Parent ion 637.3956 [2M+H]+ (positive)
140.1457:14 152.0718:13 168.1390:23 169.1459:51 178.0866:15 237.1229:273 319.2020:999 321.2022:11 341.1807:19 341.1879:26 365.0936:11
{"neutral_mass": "318.1943", "formula": "C18H26N2O3", "precursor_ion": "C36H53N4O6+", "fragments": "319.2020 C18H27N2O3+, 237.1229 C12H17N2O3+", "groups": "amide; benzene ring", "smiles": "CNC(=O)c1ccc(OC(C)C(=O)N(C)C2CCCCC2)cc1", "name": "4-{1-[cyclohexyl(methyl)carbamoyl]ethoxy}-N-methylbenzamide", "instrument": "Bruker timsTOF Pro 2", "collision_energy": "40 eV", "ccs": "248.5"}
